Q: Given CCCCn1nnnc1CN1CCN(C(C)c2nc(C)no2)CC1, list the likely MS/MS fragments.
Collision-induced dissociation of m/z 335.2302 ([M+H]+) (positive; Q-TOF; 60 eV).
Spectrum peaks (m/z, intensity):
- above 30% of base peak: 125.108 [C7H13N2+], 98.085 [C5H10N2+], 97.077 [C5H9N2+], 82.065 [C5H8N+]
- 5-30%: 110.084 [C6H10N2+], 96.081 [C6H10N+], 94.066 [C6H8N+], 84.081 [C5H10N+], 83.061 [C4H7N2+], 80.049 [C5H6N+], 70.066 [C4H8N+], 69.045 [C3H5N2+], 68.050 [C4H6N+]
- below 5%: 123.092 [C7H11N2+], 109.076 [C6H9N2+], 96.070 [C5H8N2+], 95.061 [C5H7N2+], 81.057 [C5H7N+], 81.045 [C4H5N2+], 67.042 [C4H5N+]
CCS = 182.4
